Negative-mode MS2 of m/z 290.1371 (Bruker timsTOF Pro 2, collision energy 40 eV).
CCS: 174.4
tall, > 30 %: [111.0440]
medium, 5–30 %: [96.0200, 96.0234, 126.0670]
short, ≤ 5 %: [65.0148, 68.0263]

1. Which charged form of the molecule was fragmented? [M-H]-
2. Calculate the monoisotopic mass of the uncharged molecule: 291.1444
3. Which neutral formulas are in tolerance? C12H17N7O2 (0.0 ppm), C9H18FN7O3 (-3.9 ppm), C14H26ClNOS (+6.9 ppm), C12H19F6N (+7.6 ppm), C14H23F2NOS (-8.5 ppm); 21 CHNOPSFCl formulas within 10 ppm
4. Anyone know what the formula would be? C12H17N7O2
5. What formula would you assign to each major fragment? 126.0670 C5H8N3O-, 68.0263 C2H2N3-
6. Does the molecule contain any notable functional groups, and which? methoxy; urea; pyrazole
7. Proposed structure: Cn1nc(OC)cc1NC(=O)NC1CCCn2ncnc21
